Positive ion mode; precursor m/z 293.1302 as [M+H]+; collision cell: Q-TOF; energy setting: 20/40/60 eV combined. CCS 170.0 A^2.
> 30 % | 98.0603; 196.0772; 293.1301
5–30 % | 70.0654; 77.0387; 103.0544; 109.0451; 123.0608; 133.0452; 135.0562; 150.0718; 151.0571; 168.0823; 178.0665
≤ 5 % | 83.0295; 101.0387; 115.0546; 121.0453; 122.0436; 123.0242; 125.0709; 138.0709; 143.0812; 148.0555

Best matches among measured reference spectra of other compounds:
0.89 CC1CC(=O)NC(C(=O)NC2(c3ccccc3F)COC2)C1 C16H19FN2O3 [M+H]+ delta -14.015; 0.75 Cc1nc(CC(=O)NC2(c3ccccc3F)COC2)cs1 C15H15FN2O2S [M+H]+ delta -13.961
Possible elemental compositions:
C15H17FN2O3 (+2.1 ppm), C14H22ClFO3 (-4.2 ppm), C10H18ClFN6O (+5.0 ppm), C23H16 (-7.8 ppm); 30 CHNOPSFCl formulas within 10 ppm
Formula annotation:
C15H17FN2O3
Top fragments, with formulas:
196.0772 C10H11FNO2+, 151.0571 C9H8FO+, 109.0451 C7H6F+, 103.0544 C8H7+, 98.0603 C5H8NO+
Precursor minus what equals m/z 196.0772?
C5H7NO
Propose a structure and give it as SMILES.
CN1C(=O)CCC1C(=O)NC1(c2ccccc2F)COC1
